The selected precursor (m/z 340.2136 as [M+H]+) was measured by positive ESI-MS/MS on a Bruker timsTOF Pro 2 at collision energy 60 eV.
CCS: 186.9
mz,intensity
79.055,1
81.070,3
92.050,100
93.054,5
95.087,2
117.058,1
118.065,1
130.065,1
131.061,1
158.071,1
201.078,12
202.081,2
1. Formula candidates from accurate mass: C19H25N5O (+1.2 ppm), C15H33NO5S (-4.8 ppm), C14H25F4N5 (+5.1 ppm), C14H31FN3O3P (-7.0 ppm), C13H30ClN5O3 (+7.7 ppm); 23 CHNOPSFCl formulas within 10 ppm
2. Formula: C19H25N5O
3. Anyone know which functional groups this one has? urea, pyridine, piperidine, pyrazole
4. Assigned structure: CC1CCN(C(=O)Nc2cnn(Cc3ccccn3)c2)CC12CCC2
